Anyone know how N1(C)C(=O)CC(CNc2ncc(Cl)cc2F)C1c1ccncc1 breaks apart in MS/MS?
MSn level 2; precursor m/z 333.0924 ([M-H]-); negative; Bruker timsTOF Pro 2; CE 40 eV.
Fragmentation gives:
118.0650 : 25 C8H8N-; 118.0677 : 53; 144.9975 : 1000 C5H3ClFN2-; 158.0492 : 63; 256.0652 : 35 C14H11ClN3-; 298.0608 : 29 C15H11ClN4O-
Collision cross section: 177.2
